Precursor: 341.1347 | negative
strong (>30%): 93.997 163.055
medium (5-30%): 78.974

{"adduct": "[M-H]-", "neutral_mass": "342.1413", "formula": "C16H23FN2O3S", "groups": "amide, sulfonamide, benzene ring, pyrrolidine, aryl fluoride", "smiles": "CC(CC(=O)N1CCCC1CS(N)(=O)=O)Cc1cccc(F)c1", "name": "{1-[4-(3-fluorophenyl)-3-methylbutanoyl]pyrrolidin-2-yl}methanesulfonamide", "instrument": "Bruker timsTOF Pro 2", "collision_energy": "40 eV", "ccs": "180.8"}
